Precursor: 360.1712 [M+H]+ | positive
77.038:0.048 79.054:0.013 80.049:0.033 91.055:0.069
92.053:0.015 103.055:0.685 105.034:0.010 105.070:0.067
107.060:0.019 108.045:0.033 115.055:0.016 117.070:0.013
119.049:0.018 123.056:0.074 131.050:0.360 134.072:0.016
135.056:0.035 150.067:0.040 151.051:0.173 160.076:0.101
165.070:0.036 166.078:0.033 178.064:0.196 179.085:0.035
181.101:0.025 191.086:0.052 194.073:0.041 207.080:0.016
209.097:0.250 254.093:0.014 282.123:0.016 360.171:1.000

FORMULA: C22H21N3O2
FRAGMENTS: 209.097 C15H13O+; 131.050 C9H7O+; 103.055 C8H7+
DIAGNOSTIC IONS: 91.055 = benzyl/tropylium, 77.038 = phenyl
SMILES: O=C(c1ccccc1CCc1ccccc1)N1CCc2nc[nH]c(=O)c2C1
INSTRUMENT: Bruker timsTOF Pro 2
COLLISION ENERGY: stepped 20/40/60 eV
CCS: 183.6
